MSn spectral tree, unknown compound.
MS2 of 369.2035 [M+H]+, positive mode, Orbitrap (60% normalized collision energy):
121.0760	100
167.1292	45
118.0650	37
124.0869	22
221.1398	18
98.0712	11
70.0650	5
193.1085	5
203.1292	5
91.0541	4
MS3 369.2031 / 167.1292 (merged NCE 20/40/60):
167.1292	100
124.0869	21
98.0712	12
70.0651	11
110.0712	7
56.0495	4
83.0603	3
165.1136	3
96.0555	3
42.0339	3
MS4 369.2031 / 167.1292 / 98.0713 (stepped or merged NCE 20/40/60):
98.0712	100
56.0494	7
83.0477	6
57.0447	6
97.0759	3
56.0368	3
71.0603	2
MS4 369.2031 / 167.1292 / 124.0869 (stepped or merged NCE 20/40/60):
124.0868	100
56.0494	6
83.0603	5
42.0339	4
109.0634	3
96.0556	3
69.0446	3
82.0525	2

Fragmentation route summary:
C19H25N6O2+, minus C11H10N2O2 gives C8H15N4+, minus C4H7N gives C4H8N3+
C19H25N6O2+, minus C11H10N2O2 gives C8H15N4+, minus C2H5N gives C6H10N3+
From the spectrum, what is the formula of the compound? C19H24N6O2
Give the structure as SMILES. CN1C(=O)CC(C(=O)N2CCN(c3nccn3C)CC2)C1c1cccnc1
